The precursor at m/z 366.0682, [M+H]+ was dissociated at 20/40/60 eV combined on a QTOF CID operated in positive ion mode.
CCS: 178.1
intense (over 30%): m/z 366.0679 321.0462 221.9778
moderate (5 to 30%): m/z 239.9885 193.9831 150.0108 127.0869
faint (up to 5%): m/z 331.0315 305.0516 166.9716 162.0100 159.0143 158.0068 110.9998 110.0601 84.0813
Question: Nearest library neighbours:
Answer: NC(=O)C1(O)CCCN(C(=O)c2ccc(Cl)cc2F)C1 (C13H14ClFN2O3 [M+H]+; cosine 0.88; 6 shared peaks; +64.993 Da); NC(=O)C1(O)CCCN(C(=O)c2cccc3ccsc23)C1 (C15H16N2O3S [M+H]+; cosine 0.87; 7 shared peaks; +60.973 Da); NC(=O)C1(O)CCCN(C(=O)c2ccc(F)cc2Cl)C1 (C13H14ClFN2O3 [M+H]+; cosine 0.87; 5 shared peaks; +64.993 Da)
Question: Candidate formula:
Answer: C16H16ClN3O3S
Question: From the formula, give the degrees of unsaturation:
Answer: 10
Question: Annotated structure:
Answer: NC(=O)C1(O)CCCN(C(=O)c2csc(-c3cccc(Cl)c3)n2)C1
